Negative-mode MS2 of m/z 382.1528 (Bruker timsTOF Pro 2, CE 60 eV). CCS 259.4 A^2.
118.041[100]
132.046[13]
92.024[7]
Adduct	[M+HCOO]-
Candidate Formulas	C15H28FNO2S2 (+0.1 ppm), C18H19N5O2 (+2.1 ppm), C11H24N5O5P (+9.2 ppm); 38 CHNOPSFCl formulas within 10 ppm
Formula	C18H19N5O2
Smiles	Cc1ccc(NC(=O)c2cn3cccnc3n2)cc1C(=O)NC(C)C
